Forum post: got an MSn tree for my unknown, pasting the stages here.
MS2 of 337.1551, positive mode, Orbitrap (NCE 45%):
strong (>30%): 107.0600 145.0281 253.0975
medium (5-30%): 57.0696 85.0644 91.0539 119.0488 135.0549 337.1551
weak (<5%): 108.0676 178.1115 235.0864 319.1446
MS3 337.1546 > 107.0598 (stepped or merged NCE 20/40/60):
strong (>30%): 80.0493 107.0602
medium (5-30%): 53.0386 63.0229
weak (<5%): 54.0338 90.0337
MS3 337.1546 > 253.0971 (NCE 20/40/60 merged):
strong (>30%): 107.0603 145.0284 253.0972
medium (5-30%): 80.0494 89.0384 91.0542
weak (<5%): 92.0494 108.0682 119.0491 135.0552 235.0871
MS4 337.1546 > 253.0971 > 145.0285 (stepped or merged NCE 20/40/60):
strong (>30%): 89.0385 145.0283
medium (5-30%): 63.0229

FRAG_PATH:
C20H21N2O3+ -(C14H14O3)-> C6H7N2+
C20H21N2O3+ -(C5H8O)-> C15H13N2O2+ -(C6H8N2)-> C9H5O2+
1. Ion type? [M+H]+
2. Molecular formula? C20H20N2O3
3. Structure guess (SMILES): CC(C)CC(=O)Nc1ccc(NC(=O)c2cc3ccccc3o2)cc1
